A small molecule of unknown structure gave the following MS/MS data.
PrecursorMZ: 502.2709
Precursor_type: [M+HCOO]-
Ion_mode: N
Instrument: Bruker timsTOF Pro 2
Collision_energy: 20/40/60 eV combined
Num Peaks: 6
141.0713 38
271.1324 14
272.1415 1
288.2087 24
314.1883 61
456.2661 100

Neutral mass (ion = [M+HCOO]-): 502.2709 - 44.9982 = 457.2727 Da.
With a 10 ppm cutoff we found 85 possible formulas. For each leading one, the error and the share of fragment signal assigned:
C19H33F2N9O2 +0.4 ppm, 100%
C29H35N3O2 -0.5 ppm, 100%
C26H39ClF3N +0.8 ppm, 100%
C24H36ClN7 +1.4 ppm, 100%
C22H35N9S -2.0 ppm, 100%
Equal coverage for C29H35N3O2 and C24H36ClN7 in the MS/MS; the formula we report is C29H35N3O2 (-0.5 ppm, RDBE 14).
Peak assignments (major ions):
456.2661 C29H34N3O2-, loss of formic acid from the adduct (CH2O2)
314.1883 C18H24N3O2-, loss of C12H12O2
288.2087 C17H26N3O-, loss of C13H10O3
141.0713 C11H9-, loss of C19H27N3O4
Taken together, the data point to CC(C)C(NC(=O)Cc1cccc2ccccc12)C(=O)NC1CCN(Cc2ccccc2)CC1 (C29H35N3O2).
